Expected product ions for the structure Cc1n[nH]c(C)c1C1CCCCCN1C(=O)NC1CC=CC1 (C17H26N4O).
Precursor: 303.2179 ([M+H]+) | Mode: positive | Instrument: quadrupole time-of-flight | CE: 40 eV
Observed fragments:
220.1448 112 C12H18N3O+
194.1660 69 C11H20N3+
177.1389 33 C11H17N2+
135.0926 88 C8H11N2+
109.0768 421 C6H9N2+
98.0972 999 C6H12N+
97.0770 90 C5H9N2+
81.0705 61 C6H9+
67.0548 43 C5H7+
CCS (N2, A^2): 179.6
